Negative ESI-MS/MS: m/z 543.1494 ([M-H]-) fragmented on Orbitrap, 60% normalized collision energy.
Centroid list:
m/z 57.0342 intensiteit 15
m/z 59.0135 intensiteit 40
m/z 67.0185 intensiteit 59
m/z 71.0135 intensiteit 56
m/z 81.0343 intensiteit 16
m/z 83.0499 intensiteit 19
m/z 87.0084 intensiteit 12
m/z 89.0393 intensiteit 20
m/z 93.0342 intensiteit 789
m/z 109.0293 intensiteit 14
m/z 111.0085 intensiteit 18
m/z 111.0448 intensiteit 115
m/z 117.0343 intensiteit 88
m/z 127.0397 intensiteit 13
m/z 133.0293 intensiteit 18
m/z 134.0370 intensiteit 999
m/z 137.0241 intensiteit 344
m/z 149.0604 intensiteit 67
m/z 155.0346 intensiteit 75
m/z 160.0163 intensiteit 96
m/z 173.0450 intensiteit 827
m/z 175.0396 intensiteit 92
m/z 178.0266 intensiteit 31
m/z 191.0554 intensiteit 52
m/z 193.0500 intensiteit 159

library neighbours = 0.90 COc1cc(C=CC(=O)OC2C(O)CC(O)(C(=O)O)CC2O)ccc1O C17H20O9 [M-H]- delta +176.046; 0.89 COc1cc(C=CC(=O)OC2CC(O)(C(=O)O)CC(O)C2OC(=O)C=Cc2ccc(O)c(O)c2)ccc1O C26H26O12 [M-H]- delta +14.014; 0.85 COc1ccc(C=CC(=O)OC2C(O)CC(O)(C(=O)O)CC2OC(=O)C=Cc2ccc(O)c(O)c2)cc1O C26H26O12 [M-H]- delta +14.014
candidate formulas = C30H26F2N4S2 (0.0 ppm), C22H29ClN4O10 (-1.0 ppm), C27H28O12 (-2.6 ppm), C25H31Cl2FN2O6 (+4.3 ppm), C19H34FN4O7PS2 (-4.4 ppm); 313 CHNOPSFCl formulas within 5 ppm
formula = C27H28O12
fragments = 193.0500 C10H9O4-; 173.0450 C7H9O5-; 137.0241 C7H5O3-; 134.0370 C8H6O2-; 93.0342 C6H5O-
class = Organooxygen compounds / Alcohols and polyols
np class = Shikimates and Phenylpropanoids / Phenylpropanoids (C6-C3)
smiles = COc1cc(C=CC(=O)OC2CC(O)(C(=O)O)CC(O)C2OC(=O)C=Cc2ccc(O)c(OC)c2)ccc1O
name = 4,5-Diferuloylquinic acid
